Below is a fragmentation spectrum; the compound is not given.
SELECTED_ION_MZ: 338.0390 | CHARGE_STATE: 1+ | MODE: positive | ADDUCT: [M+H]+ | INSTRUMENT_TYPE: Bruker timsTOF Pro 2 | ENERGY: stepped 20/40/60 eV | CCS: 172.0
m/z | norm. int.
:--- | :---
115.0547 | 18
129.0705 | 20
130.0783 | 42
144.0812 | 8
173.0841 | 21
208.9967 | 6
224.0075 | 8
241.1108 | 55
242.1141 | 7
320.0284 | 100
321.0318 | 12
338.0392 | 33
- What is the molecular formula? C15H16BrNO3
- What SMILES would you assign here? Cc1cc(Br)c2c(c1)CN(C(=O)C1CC1C(=O)O)CC2
